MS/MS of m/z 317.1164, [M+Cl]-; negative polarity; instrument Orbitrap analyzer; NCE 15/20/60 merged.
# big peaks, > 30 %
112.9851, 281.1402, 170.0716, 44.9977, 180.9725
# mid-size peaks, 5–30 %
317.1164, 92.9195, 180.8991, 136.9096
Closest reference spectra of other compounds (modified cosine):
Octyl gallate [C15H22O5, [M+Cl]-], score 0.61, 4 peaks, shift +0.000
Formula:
C16H18N4O
Which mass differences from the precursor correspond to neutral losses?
ClH (hydrogen chloride) to 281.1402
Translate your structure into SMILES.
CC1(NC(=O)Nc2cnc(-c3ccccc3)nc2)CCC1
